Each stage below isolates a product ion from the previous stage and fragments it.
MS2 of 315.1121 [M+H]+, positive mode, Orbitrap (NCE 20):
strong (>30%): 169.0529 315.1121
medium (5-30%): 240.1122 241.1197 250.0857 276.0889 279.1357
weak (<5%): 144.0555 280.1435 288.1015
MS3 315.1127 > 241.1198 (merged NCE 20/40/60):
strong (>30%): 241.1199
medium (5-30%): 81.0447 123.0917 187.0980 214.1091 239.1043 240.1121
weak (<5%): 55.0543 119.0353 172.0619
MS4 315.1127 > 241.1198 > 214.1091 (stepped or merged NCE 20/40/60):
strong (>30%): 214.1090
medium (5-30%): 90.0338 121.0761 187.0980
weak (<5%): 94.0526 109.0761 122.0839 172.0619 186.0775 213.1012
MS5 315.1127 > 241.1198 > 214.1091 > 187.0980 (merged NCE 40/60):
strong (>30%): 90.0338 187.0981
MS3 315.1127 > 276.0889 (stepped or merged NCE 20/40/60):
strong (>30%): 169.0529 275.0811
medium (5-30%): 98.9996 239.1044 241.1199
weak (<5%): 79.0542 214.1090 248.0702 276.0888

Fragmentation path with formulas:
C15H16ClN6+ -(C3H3Cl)-> C12H13N6+ -(CHN)-> C11H12N5+ -(CHN)-> C10H11N4+
C15H16ClN6+ -(C3H3)-> C12H13ClN6+
FORMULA: C15H15ClN6
SMILES: C#CCN(C)c1c(C#N)cnn1-c1nn2c(c1Cl)CCCC2
NAME: Pyraclonil
